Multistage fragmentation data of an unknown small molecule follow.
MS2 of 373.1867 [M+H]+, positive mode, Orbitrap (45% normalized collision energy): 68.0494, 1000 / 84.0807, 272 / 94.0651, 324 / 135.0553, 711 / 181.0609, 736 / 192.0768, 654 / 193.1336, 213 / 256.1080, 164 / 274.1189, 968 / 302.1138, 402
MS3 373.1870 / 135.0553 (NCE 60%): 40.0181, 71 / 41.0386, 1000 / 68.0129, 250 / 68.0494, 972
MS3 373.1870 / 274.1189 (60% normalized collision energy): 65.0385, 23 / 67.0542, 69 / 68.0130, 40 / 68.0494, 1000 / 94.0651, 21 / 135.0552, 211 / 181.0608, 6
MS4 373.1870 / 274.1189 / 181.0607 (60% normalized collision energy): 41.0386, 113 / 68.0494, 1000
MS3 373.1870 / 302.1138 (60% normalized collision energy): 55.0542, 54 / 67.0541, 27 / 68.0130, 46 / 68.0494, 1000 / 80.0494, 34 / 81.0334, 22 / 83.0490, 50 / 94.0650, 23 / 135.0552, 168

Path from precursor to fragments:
C19H25N4O4+, minus C12H18N2O3 gives C7H7N2O+
C19H25N4O4+, minus C5H9NO gives C14H16N3O3+, minus C6H7N gives C8H9N2O3+
C19H25N4O4+, minus C4H9N gives C15H16N3O4+
Formula	C19H24N4O4
Smiles	O=C(c1cc(=O)[nH]c(C2CC2)n1)N1CC2COCC2(C(=O)N2CCCC2)C1
